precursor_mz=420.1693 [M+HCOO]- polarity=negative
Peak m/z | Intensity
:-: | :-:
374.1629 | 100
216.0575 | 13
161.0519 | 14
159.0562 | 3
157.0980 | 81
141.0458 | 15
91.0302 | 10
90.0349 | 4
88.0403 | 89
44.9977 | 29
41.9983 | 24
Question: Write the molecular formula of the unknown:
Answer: C18H22FN5O3
Question: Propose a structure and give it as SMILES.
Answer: c1cncn1-c1ccc(CNC(=O)N2CCN(C(=O)COC)CC2)cc1F
Question: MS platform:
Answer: Orbitrap ID-X, MSn scans merged into one pseudo-MS2
Question: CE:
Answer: stepped or merged NCE 15/20/40/60
